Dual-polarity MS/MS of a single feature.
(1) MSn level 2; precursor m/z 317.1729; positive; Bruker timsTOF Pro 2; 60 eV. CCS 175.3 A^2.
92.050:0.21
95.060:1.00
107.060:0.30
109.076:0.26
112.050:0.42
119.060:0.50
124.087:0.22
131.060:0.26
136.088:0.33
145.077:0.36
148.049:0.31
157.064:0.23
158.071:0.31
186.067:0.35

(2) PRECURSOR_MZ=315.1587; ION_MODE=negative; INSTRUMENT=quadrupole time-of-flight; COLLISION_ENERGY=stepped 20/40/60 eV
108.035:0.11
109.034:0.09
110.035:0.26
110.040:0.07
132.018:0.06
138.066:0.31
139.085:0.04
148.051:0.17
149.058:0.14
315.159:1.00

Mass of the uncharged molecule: 316.1656 from 317.1729 as [M+H]+; 316.1660 from 315.1587 as [M-H]-.
FORMULA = C15H20N6O2
FRAGMENTS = from the [M-H]- precursor, 108.035 C5H4N2O-
SMILES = CCOc1cc(NC2CCC(=O)NC2c2cnn(C)c2)ncn1
